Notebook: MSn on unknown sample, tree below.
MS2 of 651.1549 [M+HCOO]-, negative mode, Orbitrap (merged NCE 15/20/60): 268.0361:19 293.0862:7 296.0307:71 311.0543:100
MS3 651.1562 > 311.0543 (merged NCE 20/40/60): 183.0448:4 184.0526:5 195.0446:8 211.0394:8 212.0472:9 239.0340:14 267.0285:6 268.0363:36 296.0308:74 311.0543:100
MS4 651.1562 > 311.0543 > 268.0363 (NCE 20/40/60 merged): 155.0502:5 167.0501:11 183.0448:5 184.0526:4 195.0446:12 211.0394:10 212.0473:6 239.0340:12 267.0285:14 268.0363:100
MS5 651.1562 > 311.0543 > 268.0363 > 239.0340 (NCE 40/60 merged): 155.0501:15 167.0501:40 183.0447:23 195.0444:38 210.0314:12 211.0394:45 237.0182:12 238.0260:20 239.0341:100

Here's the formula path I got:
C29H31O17- -(C12H20O11)-> C17H11O6- -(C2H3O)-> C15H8O5- -(CHO)-> C14H7O4-
{"formula": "C28H30O15", "smiles": "COc1cc2c(=O)c(-c3ccc4c(c3)OCO4)coc2cc1OC1OC(COC2OCC(O)(CO)C2O)C(O)C(O)C1O"}
